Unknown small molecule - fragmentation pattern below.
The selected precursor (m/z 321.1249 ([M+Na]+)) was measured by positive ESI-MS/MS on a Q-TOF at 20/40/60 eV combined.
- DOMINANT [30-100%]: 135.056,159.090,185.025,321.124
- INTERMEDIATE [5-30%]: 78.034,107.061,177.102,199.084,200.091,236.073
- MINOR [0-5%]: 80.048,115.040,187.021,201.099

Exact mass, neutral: 298.1351. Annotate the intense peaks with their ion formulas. 200.091 C10H13N2NaO+; 199.084 C10H12N2NaO+; 185.025 C6H10NaO3S+; 177.102 C10H13N2O+; 159.090 C8H12N2Na+; 135.056 C7H7N2O+; 107.061 C6H7N2+; 78.034 C5H4N+. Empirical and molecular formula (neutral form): C14H22N2O3S. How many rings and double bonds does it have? 5. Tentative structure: CC(C)CS(=O)(=O)CC(=O)n1ccccc1=NC(C)C.
